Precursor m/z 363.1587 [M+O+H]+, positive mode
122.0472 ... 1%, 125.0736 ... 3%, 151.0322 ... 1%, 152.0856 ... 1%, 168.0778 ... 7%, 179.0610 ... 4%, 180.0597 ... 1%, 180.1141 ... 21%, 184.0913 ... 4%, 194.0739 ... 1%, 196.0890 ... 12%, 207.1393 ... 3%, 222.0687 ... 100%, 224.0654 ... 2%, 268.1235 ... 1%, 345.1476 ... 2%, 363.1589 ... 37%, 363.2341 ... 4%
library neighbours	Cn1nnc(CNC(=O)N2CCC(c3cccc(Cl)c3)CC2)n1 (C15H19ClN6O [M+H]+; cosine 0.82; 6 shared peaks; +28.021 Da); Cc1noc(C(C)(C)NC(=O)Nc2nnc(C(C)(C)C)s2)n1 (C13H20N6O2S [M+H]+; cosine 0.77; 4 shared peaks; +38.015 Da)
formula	C18H23ClN4O
groups	urea; benzene ring; piperidine; pyrazole; aryl chloride
name	4-(3-chlorophenyl)-N-(1,3,5-trimethyl-1H-pyrazol-4-yl)piperidine-1-carboxamide
smiles	Cc1nn(C)c(C)c1NC(=O)N1CCC(c2cccc(Cl)c2)CC1
instrument	Bruker timsTOF Pro 2
collision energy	20 eV
ccs	191.0
